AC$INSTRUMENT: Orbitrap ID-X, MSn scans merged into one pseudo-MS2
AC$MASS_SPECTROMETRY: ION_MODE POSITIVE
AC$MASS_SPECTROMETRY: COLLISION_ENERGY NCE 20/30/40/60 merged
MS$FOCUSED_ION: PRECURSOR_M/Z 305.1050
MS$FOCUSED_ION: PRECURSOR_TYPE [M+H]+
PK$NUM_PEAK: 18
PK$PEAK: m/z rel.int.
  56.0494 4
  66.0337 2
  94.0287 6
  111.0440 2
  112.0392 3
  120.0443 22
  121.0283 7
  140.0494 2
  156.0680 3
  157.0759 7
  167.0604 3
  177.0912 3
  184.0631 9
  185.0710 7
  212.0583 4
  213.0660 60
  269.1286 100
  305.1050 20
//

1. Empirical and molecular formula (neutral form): C16H17ClN2O2
2. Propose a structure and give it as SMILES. CCCCOc1cccc(C(=O)Nc2cccnc2Cl)c1
3. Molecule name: 3-butoxy-N-(2-chloropyridin-3-yl)benzamide
